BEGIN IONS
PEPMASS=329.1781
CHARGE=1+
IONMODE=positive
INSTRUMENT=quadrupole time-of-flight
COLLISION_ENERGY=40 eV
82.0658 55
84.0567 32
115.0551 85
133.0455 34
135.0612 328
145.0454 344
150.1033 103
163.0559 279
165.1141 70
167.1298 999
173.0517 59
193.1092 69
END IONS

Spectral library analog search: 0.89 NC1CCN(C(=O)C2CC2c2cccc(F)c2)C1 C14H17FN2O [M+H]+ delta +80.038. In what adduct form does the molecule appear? [M+H]+. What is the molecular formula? C18H21FN4O. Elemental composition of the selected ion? C18H22FN4O+. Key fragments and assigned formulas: 193.1092 C9H13N4O+; 163.0559 C10H8FO+; 145.0454 C10H6F+; 135.0612 C9H8F+; 82.0658 C5H8N+. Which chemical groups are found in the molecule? amide; benzene ring; piperidine; aryl fluoride. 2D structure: Cn1cnnc1C1CCN(C(=O)C2CC2c2ccccc2F)CC1.
